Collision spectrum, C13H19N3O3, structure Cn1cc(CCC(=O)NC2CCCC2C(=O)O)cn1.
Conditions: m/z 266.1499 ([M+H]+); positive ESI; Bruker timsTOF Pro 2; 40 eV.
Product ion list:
Big peaks (>30%): 95.061 [C5H7N2+]	112.077 [C6H10NO+]	95.050 [C6H7O+]
Mid-size peaks (5-30%): 137.072 [C7H9N2O+]	84.081 [C5H10N+]
Small peaks (<5%): 155.082	109.077 [C6H9N2+]	83.061 [C4H7N2+]	130.087 [C6H12NO2+]
